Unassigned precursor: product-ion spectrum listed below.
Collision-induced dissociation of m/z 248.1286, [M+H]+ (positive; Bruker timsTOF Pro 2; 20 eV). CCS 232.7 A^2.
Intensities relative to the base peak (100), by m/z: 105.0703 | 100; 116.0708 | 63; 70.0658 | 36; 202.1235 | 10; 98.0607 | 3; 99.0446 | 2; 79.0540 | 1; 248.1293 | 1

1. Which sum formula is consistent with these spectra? C14H17NO3
2. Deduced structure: Cc1ccc(CC(=O)NC2(C(=O)O)CCC2)cc1
3. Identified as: 1-[2-(4-methylphenyl)acetamido]cyclobutane-1-carboxylic acid
